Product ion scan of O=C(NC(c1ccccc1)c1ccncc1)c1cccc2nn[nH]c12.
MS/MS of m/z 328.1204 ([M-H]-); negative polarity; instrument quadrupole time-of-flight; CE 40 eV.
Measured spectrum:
S, over 30%: 328.1209 [C19H14N5O-] / 118.0413 [C6H4N3-] / 90.0351 [C6H4N-] / 117.0337 [C8H5O-] / 102.0354 [C7H4N-]. M, 5 to 30%: 221.0720 / 78.0352 [C5H4N-] / 209.0724 [C13H9N2O-].
CCS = 182.7
